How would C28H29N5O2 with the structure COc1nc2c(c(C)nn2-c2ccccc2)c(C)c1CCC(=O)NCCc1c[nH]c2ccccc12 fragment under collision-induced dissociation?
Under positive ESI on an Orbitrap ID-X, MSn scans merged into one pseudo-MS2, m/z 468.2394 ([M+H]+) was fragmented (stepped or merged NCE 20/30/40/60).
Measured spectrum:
[115.0541   55.3 (C9H7+); 117.0698   26.5; 144.0807   98.3 (C10H10N+); 195.0916   33.1 (C13H11N2+); 266.1288   100.0 (C16H16N3O+); 308.1392   53.4 (C18H18N3O2+); 325.1657   22.0 (C18H21N4O2+); 468.2387   32.2 (C28H30N5O2+)]
